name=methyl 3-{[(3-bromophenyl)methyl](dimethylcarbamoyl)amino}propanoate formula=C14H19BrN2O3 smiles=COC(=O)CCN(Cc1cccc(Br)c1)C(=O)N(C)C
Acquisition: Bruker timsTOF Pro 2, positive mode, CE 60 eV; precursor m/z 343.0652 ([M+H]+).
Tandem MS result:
168.9654 999
72.0452 447
90.0467 416
89.0395 254
